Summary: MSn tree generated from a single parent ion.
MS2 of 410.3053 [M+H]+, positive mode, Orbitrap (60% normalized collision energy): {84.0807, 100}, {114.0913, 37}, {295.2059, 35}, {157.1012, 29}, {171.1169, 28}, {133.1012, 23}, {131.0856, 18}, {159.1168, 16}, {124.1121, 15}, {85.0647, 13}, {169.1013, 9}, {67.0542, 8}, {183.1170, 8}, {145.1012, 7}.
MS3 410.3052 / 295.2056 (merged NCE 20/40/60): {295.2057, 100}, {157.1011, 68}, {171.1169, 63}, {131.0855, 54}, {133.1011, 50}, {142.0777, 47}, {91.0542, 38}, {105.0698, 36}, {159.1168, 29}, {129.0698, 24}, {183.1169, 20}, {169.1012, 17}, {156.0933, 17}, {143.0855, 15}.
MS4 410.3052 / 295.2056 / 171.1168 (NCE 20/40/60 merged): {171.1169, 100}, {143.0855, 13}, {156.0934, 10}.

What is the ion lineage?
C27H40NO2+, minus C6H13NO gives C21H27O+, minus C8H12O gives C13H15+
1. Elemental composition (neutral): C27H39NO2
2. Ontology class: Benzenoids > Fluorenes
3. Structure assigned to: Veratramine
4. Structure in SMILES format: C1NC(C(C)c2ccc3c(c2C)CC2C3CC=C3CC(O)CCC32C)C(O)CC1C
5. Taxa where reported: Veratrum dahuricum, Veratrum viride, Veratrum grandiflorum, Veratrum mengtzeanum and others
